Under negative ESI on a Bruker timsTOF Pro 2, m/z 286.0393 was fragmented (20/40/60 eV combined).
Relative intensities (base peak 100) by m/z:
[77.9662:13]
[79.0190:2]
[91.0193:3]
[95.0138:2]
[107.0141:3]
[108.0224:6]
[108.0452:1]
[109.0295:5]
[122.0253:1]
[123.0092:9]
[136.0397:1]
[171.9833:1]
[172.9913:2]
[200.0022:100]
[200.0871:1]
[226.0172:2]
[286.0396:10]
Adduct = [M-H]-
Formula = C11H13NO6S
Groups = carboxylic acid; sulfonamide; benzene ring
Smiles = CC(CC(=O)O)NS(=O)(=O)c1cccc2c1OCO2
Name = 3-(1,3-dioxaindane-4-sulfonamido)butanoic acid
